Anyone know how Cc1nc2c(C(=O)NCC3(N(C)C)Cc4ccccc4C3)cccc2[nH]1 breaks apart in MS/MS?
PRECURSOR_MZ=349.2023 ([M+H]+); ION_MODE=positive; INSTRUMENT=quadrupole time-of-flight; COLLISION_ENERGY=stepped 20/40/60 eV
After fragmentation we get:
mz,intensity,formula
104.050,2,
127.055,9,C10H7+
128.063,24,C10H8+
129.071,100,C10H9+
131.061,15,C8H7N2+
145.077,3,
159.056,49,C9H7N2O+
176.083,3,C9H10N3O+
188.082,6,C10H10N3O+
304.145,22,C19H18N3O+
349.203,33,C21H25N4O+
